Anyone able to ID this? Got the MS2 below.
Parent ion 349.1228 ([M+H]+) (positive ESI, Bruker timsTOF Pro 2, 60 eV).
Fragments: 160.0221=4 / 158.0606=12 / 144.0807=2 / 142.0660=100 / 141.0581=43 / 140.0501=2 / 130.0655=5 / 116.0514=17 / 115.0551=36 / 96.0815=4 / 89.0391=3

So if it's [M+H]+, the molecule itself is 349.1228 - 1.0073 = 348.1155 Da.
Of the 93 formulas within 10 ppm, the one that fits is C17H20N2O4S (+3.3 ppm, RDBE 9).
Formulas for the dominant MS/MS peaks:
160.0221 C9H6NS+, loss of C8H15NO4
142.0660 C10H8N+, loss of C7H13NO4S
130.0655 C9H8N+, loss of C8H13NO4S
116.0514 C5H10NS+, loss of C12H11NO4
96.0815 C6H10N+, loss of C11H11NO4S
Assign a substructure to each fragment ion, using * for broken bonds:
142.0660 *c1c(C)ccc2cccnc12
130.0655 *c1ccc2cccnc2c1*
96.0815 *C1CCN(*)CC1C
It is 3-methyl-1-[(7-methylquinolin-8-yl)sulfonyl]piperidine-4-carboxylic acid, C17H20N2O4S; SMILES string Cc1ccc2cccnc2c1S(=O)(=O)N1CCC(C(=O)O)C(C)C1.
